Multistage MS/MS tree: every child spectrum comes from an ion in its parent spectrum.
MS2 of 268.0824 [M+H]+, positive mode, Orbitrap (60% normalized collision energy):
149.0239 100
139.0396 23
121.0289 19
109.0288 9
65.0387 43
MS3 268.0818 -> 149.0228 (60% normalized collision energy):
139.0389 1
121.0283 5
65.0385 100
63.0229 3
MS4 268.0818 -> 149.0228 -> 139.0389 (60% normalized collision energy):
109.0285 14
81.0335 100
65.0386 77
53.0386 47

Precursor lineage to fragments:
C12H14NO6+ -(C4H9NO3)-> C8H5O3+
Which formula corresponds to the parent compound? C12H13NO6. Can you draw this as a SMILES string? CC(O)(CNC(=O)c1ccc2c(c1)OCO2)C(=O)O.
